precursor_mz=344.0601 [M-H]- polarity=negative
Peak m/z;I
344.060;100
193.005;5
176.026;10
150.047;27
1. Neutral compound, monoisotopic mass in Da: 345.0680
2. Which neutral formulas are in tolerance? C17H13ClFN3O2 (-1.9 ppm), C12H10F3N5O4 (-3.2 ppm), C18H16FNOS2 (+4.8 ppm); 47 CHNOPSFCl formulas within 5 ppm
3. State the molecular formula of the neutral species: C17H13ClFN3O2
4. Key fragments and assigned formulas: 193.005 C10H6ClO2-; 150.047 C7H5FN3-
5. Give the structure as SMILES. O=C(Nc1n[nH]c2ccc(F)cc12)C1CCOc2ccc(Cl)cc21
6. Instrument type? Orbitrap ID-X
7. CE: NCE 20%
